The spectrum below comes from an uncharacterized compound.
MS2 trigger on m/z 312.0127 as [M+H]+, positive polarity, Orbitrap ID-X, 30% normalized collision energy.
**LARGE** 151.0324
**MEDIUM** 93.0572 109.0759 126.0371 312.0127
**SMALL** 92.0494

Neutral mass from [M+H]+: 312.0127 - 1.0073 = 311.0054 Da.
Mass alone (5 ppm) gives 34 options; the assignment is C13H11Cl2N3S, error +1.1 ppm, RDBE 9.
MS2 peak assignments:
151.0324 C7H7N2S+, loss of C6H5Cl2N
93.0572 C6H7N+, loss of C7H5Cl2N2S
92.0494 C6H6N+, loss of C7H6Cl2N2S
Match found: C13H11Cl2N3S / c1c(NC(S)=NCc2cccnc2)ccc(Cl)c1Cl
